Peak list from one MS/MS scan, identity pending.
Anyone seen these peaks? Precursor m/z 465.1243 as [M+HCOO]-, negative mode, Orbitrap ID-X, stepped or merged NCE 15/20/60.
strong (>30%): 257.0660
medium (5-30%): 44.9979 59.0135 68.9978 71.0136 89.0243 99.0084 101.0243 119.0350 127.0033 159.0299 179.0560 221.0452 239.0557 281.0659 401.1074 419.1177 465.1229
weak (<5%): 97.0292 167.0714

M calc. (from [M+HCOO]-): 465.1243 - 44.9982 = 420.1261 Da
Searched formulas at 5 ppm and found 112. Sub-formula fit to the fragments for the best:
C16H19F3N4O6 +1.0 ppm, 100%
C14H16N10O6 +1.6 ppm, 100%
C17H24O12 -1.6 ppm, 100%
Equal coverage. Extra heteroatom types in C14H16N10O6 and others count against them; C17H24O12 stands (-1.6 ppm, RDBE 6).
Taking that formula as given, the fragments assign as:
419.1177 C17H23O12-, loss of formic acid from the adduct (CH2O2)
401.1074 C17H21O11-, loss of CH4O3
257.0660 C11H13O7-, loss of C7H12O7
239.0557 C11H11O6-, loss of C7H14O8
179.0560 C6H11O6-, loss of C12H14O8
159.0299 C6H7O5-, loss of C12H18O9
127.0033 C5H3O4-, loss of C13H22O10
89.0243 C3H5O3-, loss of C15H20O11
44.9979 CHO2-, loss of C17H24O12
Product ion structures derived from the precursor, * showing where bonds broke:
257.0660 *OC1OC=C(C(=O)OC)C2(O)C(O)C3OC3(C)C12
239.0557 *C1OC=C(C(=O)OC)C2(O)C(O)C3OC3(C)C12
179.0560 *OC1OC(CO)C(O)C(O)C1O
So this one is Sesamoside, C17H24O12, with SMILES COC(=O)C1=COC(OC2OC(CO)C(O)C(O)C2O)C2C3(C)OC3C(O)C12O.
Any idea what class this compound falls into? Organic oxygen compounds > Organooxygen compounds > Carbohydrates and carbohydrate conjugates
Which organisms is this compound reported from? Sesamum angolense, Phlomoides tuberosa, Phlomoides rotata, Phlomoides younghushandii and 2 more
